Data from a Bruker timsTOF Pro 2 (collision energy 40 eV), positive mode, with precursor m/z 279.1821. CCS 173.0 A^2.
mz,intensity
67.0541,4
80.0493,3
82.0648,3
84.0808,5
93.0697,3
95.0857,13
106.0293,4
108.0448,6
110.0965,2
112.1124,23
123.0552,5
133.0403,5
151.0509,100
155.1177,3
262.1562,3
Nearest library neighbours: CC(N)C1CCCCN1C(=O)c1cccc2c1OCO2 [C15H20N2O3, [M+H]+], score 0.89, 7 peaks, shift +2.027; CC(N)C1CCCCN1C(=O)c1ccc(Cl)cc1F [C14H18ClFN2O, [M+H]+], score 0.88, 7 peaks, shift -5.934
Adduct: [M+H]+
Possible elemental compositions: C14H22N4O2 (+2.0 ppm), C11H23FN4O3 (-2.1 ppm), C13H27ClN2O2 (-4.6 ppm); 7 CHNOPSFCl formulas within 10 ppm
Give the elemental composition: C14H22N4O2
The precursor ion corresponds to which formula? C14H23N4O2+
Give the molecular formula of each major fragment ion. 151.0509 C7H7N2O2+; 112.1124 C7H14N+; 108.0448 C6H6NO+; 95.0857 C7H11+; 84.0808 C5H10N+
SMILES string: CC(N)C1CCCCN1C(=O)c1cc(C(N)=O)cn1C
